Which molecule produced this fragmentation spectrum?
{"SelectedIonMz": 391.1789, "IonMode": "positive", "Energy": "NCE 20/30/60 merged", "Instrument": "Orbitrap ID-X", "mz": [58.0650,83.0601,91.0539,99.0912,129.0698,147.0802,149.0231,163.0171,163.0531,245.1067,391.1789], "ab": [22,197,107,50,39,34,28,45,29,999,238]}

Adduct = [M+H]+
Formula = C19H26N4O3S
Smiles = Cn1cnc(S(=O)(=O)N2CCCN(C(=O)CCCc3ccccc3)CC2)c1
